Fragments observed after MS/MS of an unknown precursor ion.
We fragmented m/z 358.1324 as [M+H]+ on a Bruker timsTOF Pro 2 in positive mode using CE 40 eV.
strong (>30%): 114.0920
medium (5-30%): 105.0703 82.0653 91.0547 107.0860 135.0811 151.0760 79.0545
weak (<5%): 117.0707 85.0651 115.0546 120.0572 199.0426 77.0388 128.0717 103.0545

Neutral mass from [M+H]+: 358.1324 - 1.0073 = 357.1251 Da.
Taking C16H23NO6S from the 72 candidates at 10 ppm (+1.4 ppm error, RDBE 6).
Key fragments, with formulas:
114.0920 C6H12NO+, loss of C10H12O5S
107.0860 C8H11+, loss of C8H13NO6S
105.0703 C8H9+, loss of C8H15NO6S
91.0547 C7H7+, loss of C9H17NO6S
82.0653 C5H8N+, loss of C11H16O6S
Answer: C16H23NO6S, COc1ccc(S(=O)(=O)N2CCCC2(COC)C(=O)O)c(C)c1C
